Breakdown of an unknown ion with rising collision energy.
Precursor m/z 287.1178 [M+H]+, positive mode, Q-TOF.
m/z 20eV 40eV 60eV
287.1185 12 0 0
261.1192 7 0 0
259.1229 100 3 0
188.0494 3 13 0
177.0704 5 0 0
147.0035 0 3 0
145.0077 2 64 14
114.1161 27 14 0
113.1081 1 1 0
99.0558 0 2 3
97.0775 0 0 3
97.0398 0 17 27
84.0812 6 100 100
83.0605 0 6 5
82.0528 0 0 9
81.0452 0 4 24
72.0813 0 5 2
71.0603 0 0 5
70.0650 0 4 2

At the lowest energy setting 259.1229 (C10H19N4O2S+) is the base peak; at the highest, 84.0812 (C5H10N+) is.
FRAGMENTS: 259.1229 C10H19N4O2S+, 188.0494 C6H10N3O2S+, 145.0077 C4H5N2O2S+, 114.1161 C6H14N2+, 97.0398 C4H5N2O+, 84.0812 C5H10N+, 81.0452 C4H5N2+
FORMULA: C11H18N4O3S
SMILES: CC(C)C1C(=O)NCCN1S(=O)(=O)c1ccnn1C
